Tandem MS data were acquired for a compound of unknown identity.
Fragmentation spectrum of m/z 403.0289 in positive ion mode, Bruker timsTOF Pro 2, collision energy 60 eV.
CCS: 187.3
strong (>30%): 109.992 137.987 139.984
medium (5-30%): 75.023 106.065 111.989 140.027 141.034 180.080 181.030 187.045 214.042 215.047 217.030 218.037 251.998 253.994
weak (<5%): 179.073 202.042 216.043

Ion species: [M+H]+
Precursor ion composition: C16H17Cl2N2O4S+
Annotate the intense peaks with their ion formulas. 140.027 C7H7ClN+; 106.065 C7H8N+; 75.023 C6H3+
Empirical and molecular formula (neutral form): C16H16Cl2N2O4S
What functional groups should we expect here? amide, alcohol, aniline nitrogen, sulfonamide, benzene ring, aryl chloride
Identify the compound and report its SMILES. Cc1ccc(NS(=O)(=O)c2cc(C(=O)NCCO)ccc2Cl)cc1Cl
